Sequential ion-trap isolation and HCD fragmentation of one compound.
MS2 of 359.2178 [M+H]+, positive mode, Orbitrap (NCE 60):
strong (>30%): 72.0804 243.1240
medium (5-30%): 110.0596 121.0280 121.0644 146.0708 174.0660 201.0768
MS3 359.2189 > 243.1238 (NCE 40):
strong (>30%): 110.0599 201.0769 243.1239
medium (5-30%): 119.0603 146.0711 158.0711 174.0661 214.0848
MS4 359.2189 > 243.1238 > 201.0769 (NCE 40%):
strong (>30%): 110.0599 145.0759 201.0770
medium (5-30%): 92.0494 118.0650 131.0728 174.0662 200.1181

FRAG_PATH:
C18H27N6O2+ -(C5H12N2O)-> C13H15N4O+ -(C3H6)-> C10H9N4O+
Q: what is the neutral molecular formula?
C18H26N6O2
What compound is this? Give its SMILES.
CCCc1c(NC(=O)NC(CCC)C(N)=O)cnn1-c1cc(C)ccn1
